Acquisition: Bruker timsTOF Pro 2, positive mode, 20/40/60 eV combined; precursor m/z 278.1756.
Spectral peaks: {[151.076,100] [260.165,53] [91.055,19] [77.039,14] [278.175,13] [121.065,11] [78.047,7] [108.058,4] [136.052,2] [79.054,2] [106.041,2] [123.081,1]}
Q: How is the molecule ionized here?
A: [M+H]+
Q: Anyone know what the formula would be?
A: C16H23NO3
Q: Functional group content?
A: alcohol; methoxy; tertiary amine; benzene ring; pyrrolidine
Q: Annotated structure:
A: COc1cc(CN2CCC(O)(C3CC3)C2)cc(OC)c1
